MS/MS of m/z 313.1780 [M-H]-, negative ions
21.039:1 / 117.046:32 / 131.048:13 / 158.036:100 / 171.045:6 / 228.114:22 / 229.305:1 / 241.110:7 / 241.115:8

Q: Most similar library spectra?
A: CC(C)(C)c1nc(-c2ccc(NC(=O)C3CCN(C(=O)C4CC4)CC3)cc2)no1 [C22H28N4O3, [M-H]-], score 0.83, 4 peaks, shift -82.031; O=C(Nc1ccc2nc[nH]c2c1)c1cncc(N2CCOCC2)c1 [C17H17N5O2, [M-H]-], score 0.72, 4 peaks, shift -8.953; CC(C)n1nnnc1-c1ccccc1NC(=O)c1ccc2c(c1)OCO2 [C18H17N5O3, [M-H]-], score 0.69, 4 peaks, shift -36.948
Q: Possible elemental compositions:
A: C16H22N6O (-0.7 ppm), C10H27ClN6O3 (+6.2 ppm), C20H26O3 (-9.3 ppm), C11H28FN4O3P (-9.6 ppm); 23 CHNOPSFCl formulas within 10 ppm
Q: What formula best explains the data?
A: C16H22N6O
Q: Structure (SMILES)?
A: CC(C)n1nnnc1-c1cccc(NC(=O)C2CCCNC2)c1
Q: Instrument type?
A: Bruker timsTOF Pro 2
Q: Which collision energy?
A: 40 eV
Q: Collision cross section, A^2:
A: 200.1
